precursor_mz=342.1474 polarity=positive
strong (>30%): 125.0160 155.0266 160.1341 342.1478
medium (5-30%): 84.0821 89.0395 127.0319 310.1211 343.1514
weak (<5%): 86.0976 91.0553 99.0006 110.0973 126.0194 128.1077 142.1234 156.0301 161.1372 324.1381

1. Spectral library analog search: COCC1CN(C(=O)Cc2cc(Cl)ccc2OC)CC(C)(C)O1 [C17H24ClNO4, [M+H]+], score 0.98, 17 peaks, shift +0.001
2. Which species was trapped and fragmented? [M+H]+
3. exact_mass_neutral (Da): 341.1394
4. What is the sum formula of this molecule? C17H24ClNO4
5. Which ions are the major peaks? 310.1211 C16H21ClNO3+, 160.1341 C8H18NO2+, 155.0266 C8H8ClO+, 127.0319 C7H8Cl+, 125.0160 C7H6Cl+, 91.0553 C7H7+, 89.0395 C7H5+, 84.0821 C5H10N+
6. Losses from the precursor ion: CH4O (methanol) to 310.1211
7. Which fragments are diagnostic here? 125.0160 = chlorobenzyl, 91.0553 = benzyl/tropylium
8. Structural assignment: COCC1CN(C(=O)Cc2c(Cl)cccc2OC)CC(C)(C)O1
9. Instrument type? Bruker timsTOF Pro 2
10. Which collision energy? 20/40/60 eV combined
11. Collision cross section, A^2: 177.1
